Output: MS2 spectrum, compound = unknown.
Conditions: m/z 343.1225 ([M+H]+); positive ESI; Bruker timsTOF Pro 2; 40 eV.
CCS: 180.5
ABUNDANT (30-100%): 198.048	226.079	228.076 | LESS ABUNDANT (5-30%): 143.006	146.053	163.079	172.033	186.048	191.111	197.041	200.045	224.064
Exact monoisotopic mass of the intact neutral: 342.1146. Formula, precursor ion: C16H21ClFN2O3+. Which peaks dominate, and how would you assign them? 226.079 C12H14ClFN+, 198.048 C10H10ClFN+, 172.033 C8H8ClFN+. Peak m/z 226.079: C12H14ClFN+. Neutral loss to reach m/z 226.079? C4H7NO3. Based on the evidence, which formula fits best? C16H20ClFN2O3. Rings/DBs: 7. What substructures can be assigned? carboxylic acid, amide, tertiary amine, benzene ring, pyrrolidine, aryl fluoride, aryl chloride. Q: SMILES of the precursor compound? CCN1CCC(NC(=O)C(C)C(=O)O)C1c1ccc(Cl)c(F)c1.
